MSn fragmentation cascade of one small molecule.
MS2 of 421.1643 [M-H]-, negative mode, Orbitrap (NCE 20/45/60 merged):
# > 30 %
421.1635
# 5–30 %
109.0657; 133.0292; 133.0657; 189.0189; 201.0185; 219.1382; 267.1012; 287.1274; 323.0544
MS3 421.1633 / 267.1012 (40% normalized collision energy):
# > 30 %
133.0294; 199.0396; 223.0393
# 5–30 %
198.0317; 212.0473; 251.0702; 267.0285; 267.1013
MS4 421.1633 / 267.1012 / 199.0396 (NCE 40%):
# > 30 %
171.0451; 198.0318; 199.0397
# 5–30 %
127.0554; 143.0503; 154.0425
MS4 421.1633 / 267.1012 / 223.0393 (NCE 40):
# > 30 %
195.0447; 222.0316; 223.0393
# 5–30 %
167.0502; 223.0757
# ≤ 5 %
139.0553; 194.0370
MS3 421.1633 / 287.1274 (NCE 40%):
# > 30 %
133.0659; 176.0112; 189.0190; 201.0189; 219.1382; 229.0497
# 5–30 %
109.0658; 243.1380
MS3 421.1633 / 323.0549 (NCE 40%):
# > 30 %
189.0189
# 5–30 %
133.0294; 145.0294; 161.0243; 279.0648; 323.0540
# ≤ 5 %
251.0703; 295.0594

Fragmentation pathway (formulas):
C25H25O6-, minus C8H10O3 gives C17H15O3-, minus C3H8 gives C14H7O3-
1. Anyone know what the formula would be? C25H26O6
2. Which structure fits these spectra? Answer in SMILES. CC(C)=CCc1c(O)c(CC=C(C)C)c2occ(-c3ccc(O)cc3O)c(=O)c2c1O
3. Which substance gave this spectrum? 8-prenylluteone
4. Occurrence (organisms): Erythrina sigmoidea, Erythrina senegalensis, Erythrina vogelii, Erythrina burttii
